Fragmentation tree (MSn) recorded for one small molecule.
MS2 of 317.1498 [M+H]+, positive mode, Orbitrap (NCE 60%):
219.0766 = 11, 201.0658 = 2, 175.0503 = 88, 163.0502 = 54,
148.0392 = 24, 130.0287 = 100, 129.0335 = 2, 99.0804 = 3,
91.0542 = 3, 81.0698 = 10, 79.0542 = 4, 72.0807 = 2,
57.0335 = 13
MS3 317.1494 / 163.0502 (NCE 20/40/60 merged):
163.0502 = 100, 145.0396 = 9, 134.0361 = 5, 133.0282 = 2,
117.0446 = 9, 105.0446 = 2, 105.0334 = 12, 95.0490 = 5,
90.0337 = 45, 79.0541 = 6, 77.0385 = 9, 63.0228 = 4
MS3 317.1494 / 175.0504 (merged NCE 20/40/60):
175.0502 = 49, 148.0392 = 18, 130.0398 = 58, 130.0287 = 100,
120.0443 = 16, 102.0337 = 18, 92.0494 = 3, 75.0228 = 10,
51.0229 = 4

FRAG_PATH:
C17H21N2O4+, minus C9H14O2 gives C8H7N2O2+
C17H21N2O4+, minus C8H14O2 gives C9H7N2O2+
1. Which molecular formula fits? C17H20N2O4
2. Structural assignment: O=c1[nH]n(CC2COC3(CCCCC3)O2)c(=O)c2ccccc12
